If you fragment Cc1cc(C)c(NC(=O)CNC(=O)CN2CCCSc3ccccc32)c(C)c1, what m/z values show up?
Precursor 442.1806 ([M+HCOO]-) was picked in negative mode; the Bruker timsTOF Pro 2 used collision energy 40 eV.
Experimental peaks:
M/Z | relative abundance | assignment
134.100 | 0.02 | 
173.114 | 0.02 | 
174.110 | 0.02 | 
191.119 | 1.00 | C11H15N2O-
396.172 | 0.06 | C22H26N3O2S-
397.184 | 0.02 | C22H27N3O2S-
397.202 | 0.02 | 
Collision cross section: 208.7
